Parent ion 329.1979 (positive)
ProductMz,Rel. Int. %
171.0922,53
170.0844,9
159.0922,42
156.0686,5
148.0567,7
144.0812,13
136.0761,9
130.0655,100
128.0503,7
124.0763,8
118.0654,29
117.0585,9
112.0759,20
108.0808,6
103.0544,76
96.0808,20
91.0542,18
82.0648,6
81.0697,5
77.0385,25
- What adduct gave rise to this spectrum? [M+H]+
- Computed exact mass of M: 328.1899
- Which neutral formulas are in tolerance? C18H24N4O2 (+2.1 ppm), C15H28ClF3N2 (+4.0 ppm), C15H25F5N2 (-9.6 ppm); 29 CHNOPSFCl formulas within 10 ppm
- What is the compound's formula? C18H24N4O2
- Assigned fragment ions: 171.0922 C11H11N2+; 159.0922 C10H11N2+; 112.0759 C6H10NO+; 96.0808 C6H10N+; 77.0385 C6H5+
- Signature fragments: 77.0385 = phenyl
- Structure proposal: Cc1ncc(CN2CCCC(O)(CC(N)=O)C2)n1-c1ccccc1
- Which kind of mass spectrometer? Bruker timsTOF Pro 2
- Which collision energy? 60 eV
- CCS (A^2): 170.9
